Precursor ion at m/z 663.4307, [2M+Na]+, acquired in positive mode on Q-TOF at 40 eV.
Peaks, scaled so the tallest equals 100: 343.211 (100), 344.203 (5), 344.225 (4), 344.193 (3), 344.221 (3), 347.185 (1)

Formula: C17H28N4O2
